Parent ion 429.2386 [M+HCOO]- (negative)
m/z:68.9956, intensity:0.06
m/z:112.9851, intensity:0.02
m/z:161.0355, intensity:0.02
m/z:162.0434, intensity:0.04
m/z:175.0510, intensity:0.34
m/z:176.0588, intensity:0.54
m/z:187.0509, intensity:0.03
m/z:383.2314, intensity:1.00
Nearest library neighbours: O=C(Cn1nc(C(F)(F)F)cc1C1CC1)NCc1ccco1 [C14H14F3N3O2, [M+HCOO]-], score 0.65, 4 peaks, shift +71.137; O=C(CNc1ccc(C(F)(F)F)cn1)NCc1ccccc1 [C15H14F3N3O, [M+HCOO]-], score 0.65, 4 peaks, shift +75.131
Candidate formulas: C16H29FN8O2 (+1.7 ppm), C23H32N2O3 (-2.3 ppm), C16H32N8OS (-4.1 ppm); 22 CHNOPSFCl formulas within 5 ppm
Q: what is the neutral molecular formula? C23H32N2O3
Annotate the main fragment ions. 176.0588 C9H8N2O2-, 175.0510 C9H7N2O2-, 162.0434 C8H6N2O2-
Compute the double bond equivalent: 9
Assigned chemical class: Organoheterocyclic compounds > Isoindoles and derivatives > Isoindoles
Annotated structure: CC1CCC2C(C)(C)C(O)CCC2(C)C12Cc1c(O)cc3c(c1O2)C(N)=NC3
Instrument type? Orbitrap ID-X, MSn scans merged into one pseudo-MS2
Energy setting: NCE 15/20/40/60 merged
